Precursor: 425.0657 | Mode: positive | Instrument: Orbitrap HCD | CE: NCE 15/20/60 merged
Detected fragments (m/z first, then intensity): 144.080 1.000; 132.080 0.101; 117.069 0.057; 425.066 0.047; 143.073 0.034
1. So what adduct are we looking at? [M+H]+
2. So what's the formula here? C18H20N2O4S3
3. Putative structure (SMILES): O=S1(=O)CC(NCCc2c[nH]c3ccccc23)C(S(=O)(=O)c2cccs2)C1
